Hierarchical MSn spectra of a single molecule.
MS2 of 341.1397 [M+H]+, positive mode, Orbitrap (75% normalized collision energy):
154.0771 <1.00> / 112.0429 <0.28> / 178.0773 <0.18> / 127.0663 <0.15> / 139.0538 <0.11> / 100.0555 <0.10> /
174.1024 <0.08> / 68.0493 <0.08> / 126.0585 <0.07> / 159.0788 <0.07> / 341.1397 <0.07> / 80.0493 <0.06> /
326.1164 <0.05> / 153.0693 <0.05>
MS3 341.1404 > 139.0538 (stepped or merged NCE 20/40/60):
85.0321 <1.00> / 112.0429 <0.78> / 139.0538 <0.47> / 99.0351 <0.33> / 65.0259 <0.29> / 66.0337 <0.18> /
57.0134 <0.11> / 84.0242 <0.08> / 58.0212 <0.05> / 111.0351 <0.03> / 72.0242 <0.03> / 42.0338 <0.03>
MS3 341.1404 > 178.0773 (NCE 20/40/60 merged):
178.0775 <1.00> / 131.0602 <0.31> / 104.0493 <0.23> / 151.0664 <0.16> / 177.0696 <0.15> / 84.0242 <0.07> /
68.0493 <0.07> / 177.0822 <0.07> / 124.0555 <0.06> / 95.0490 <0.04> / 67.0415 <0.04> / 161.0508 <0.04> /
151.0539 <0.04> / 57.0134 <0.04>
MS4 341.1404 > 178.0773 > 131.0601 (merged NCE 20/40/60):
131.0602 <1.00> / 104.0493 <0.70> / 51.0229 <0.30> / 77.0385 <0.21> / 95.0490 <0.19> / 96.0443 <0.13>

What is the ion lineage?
C18H18FN4O2+ -(C9H9NO2)-> C9H9FN3+ -(CH2FN)-> C8H7N2+
formula: C18H17FN4O2
smiles: CCc1ncnc(N2CC3C(=O)N(c4ccccc4)C(=O)C3C2)c1F
name: 5-(6-ethyl-5-fluoropyrimidin-4-yl)-2-phenyl-octahydropyrrolo[3,4-c]pyrrole-1,3-dione
